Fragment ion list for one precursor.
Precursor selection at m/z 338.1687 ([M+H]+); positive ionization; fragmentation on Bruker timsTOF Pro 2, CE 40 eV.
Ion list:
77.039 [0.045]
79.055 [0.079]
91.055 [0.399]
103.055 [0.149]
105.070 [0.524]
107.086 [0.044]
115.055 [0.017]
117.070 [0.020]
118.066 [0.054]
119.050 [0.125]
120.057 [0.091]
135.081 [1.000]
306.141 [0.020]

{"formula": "C17H21F2N3O2", "smiles": "COCc1ccc(CNc2nnc(C3CCC(F)(F)CC3)o2)cc1"}
